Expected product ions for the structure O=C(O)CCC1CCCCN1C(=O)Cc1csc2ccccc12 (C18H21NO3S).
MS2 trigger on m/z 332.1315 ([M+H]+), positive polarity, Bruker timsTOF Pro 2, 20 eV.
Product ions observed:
large	140.1079 [C8H14NO+] 332.1317 [C18H22NO3S+]
medium	147.0276 [C9H7S+] 158.1189 [C8H16NO2+]
small	314.1232 [C18H20NO2S+]
